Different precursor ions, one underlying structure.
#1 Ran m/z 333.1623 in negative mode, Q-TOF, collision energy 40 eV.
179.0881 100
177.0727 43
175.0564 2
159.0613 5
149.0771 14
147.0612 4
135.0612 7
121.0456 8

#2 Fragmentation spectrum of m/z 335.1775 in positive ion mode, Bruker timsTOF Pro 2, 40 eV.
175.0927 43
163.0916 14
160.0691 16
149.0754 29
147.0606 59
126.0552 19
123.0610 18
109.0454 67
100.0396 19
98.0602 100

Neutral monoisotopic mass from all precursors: 334.1696 from 333.1623 as [M-H]-; 334.1702 from 335.1775 as [M+H]+.
Formula: C18H23FN2O3
Fragments: from the [M+H]+ precursor, 175.0927 C12H12F+, 149.0754 C10H10F+, 147.0606 C10H8F+, 109.0454 C7H6F+, 98.0602 C5H8NO+
Smiles: CN1CC(C(=O)NCC2(c3cccc(F)c3)CCOCC2)CC1=O
